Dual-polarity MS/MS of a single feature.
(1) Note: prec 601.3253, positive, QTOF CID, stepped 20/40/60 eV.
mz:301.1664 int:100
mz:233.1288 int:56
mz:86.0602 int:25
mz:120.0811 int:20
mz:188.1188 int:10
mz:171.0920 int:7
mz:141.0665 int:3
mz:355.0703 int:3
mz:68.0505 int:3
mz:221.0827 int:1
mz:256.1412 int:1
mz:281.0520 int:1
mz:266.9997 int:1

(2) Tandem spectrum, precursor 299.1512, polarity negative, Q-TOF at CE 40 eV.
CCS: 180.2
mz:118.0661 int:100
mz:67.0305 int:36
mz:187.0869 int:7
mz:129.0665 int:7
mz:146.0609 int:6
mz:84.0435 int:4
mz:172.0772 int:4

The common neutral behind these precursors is 300.1590 from 601.3253 as [2M+H]+; 300.1585 from 299.1512 as [M-H]-.
Question: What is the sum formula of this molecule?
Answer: C16H20N4O2
Question: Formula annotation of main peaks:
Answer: from the [2M+H]+ precursor, 301.1664 C16H21N4O2+; 233.1288 C13H17N2O2+; 188.1188 C11H14N3+; 120.0811 C8H10N+; 86.0602 C4H8NO+
Question: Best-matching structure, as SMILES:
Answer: O=C(NCc1ccc(Cn2cccn2)cc1)C1CC(O)CN1
Question: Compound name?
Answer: 4-hydroxy-N-({4-[(1H-pyrazol-1-yl)methyl]phenyl}methyl)pyrrolidine-2-carboxamide
